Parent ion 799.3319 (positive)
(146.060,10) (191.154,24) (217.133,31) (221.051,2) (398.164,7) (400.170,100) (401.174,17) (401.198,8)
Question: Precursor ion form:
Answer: [2M+H]+
Question: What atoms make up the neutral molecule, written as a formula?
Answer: C21H25N3O3S
Question: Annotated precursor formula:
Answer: C42H51N6O6S2+
Question: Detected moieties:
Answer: amide; sulfone; tertiary amine; aniline nitrogen; benzene ring; piperazine
Question: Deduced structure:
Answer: C1CN(CC)CCN1c1ccc(C(=O)NC2CS(=O)(=O)c3ccccc32)cc1
Question: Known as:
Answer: N-(1,1-dioxo-2,3-dihydro-1lambda6-benzothiophen-3-yl)-4-(4-ethylpiperazin-1-yl)benzamide
Question: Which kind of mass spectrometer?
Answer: Bruker timsTOF Pro 2
Question: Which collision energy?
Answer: 60 eV
Question: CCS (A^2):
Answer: 280.9
